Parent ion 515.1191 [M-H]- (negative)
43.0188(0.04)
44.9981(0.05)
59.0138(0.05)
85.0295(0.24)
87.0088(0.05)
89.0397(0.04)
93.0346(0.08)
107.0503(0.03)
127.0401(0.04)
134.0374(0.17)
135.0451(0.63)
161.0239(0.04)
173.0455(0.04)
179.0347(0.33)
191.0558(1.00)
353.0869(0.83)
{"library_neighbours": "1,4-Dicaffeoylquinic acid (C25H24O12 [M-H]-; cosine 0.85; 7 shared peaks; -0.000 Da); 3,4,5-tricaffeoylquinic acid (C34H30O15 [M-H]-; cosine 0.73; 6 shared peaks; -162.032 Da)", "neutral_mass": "516.1268", "candidate_formulas": "C25H24O12 (-0.8 ppm), C26H19F2N6O2P (-2.2 ppm), C23H20F3N6O3P (-4.4 ppm), C17H28F4O11S (-4.8 ppm); 286 CHNOPSFCl formulas within 5 ppm", "formula": "C25H24O12", "precursor_ion": "C25H23O12-", "np_class": "Shikimates and Phenylpropanoids; Phenylpropanoids (C6-C3); Cinnamic acids and derivatives", "smiles": "O=C(C=Cc1ccc(O)c(O)c1)OC1CC(O)(C(=O)O)CC(OC(=O)C=Cc2ccc(O)c(O)c2)C1O", "name": "Dicaffeoylquinic acid", "instrument": "Orbitrap ID-X, MSn scans merged into one pseudo-MS2", "collision_energy": "merged NCE 20/30/40/60"}
